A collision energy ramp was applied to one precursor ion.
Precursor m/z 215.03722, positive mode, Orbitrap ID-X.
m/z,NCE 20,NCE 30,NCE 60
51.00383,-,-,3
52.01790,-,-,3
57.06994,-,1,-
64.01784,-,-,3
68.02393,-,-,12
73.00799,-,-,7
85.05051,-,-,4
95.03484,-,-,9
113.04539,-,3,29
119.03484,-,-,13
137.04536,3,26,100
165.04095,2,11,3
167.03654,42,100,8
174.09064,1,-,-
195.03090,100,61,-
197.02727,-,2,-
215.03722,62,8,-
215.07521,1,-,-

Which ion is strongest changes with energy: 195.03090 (C7H4FN4O2+) at the low end, 137.04536 (C5H5N4O+) at the high end.
Adduct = [M+H]+
Fragments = 195.03090 C7H4FN4O2+; 167.03654 C6H4FN4O+; 165.04095 C6H5N4O2+; 137.04536 C5H5N4O+; 119.03484 C5H3N4+
Formula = C7H4F2N4O2
Smiles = n1cnc2ncc(C(=O)O)c(C(F)F)n12
